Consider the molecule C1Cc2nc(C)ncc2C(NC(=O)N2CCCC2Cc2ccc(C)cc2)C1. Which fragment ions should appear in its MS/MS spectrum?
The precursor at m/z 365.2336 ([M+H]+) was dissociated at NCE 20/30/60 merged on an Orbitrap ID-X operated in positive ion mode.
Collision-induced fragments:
365.2332,624 / 219.1491,197 / 202.1225,193 / 190.0973,508 / 184.1121,32 / 176.1433,329 / 169.1083,24 / 159.1166,80 / 147.0914,999 / 145.0758,201 / 131.0853,64 / 121.0756,28 / 118.0647,25 / 106.0648,160 / 105.0695,298 / 79.0539,182 / 70.0648,64
